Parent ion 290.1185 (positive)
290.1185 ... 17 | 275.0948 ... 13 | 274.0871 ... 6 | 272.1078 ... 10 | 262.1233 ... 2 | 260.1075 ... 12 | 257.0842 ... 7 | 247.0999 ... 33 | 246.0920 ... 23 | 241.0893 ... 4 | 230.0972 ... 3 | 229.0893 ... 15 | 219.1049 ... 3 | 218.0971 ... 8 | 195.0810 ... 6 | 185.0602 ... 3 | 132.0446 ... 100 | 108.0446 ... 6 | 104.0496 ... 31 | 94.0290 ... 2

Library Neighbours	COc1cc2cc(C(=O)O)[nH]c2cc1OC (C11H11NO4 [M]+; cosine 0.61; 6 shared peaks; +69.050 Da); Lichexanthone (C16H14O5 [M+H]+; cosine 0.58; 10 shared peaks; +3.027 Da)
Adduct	[M+H]+
Formula	C19H15NO2
Precursor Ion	C19H16NO2+
Fragments	247.0999 C17H13NO+, 246.0920 C17H12NO+, 229.0893 C17H11N+, 132.0446 C8H6NO+, 104.0496 C7H6N+
Smiles	COc1ccc2cc(C(=O)C=Cc3cccnc3)ccc2c1
Instrument	Orbitrap ID-X
Collision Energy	NCE 45%
